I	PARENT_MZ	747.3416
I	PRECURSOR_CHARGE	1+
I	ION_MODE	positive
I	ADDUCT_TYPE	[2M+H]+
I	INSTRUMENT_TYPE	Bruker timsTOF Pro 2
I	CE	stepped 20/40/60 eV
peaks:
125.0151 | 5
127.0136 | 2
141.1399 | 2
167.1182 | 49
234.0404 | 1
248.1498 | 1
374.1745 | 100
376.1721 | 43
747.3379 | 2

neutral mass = 373.1669
formula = C19H24ClN5O
smiles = CN1CCC2(CCN(C(=O)Nc3cnn(Cc4ccc(Cl)cc4)c3)C2)C1
